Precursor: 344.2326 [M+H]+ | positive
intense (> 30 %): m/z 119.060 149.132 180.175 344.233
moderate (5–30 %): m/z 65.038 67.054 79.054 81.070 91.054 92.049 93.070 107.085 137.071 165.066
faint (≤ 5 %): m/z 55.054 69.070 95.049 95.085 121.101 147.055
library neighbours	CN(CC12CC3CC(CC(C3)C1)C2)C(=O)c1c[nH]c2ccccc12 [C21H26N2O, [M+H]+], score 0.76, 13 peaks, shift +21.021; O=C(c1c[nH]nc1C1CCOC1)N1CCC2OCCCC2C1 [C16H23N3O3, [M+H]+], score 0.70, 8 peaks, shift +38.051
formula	C20H29N3O2
groups	amide; pyrazole
smiles	CN(CC12CC3CC(CC(C3)C1)C2)C(=O)c1cn[nH]c1C1CCOC1
instrument	Orbitrap ID-X, MSn scans merged into one pseudo-MS2
collision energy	NCE 20/40/45/60 merged
